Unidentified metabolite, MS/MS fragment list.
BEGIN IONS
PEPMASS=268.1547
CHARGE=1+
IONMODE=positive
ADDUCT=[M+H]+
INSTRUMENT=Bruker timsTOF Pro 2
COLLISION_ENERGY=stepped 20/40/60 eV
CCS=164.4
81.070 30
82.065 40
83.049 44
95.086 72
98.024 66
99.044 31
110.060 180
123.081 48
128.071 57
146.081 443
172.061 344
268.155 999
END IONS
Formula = C14H21NO4
Smiles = O=C(CC1=CCCCC1)N1CCC(O)(C(=O)O)CC1
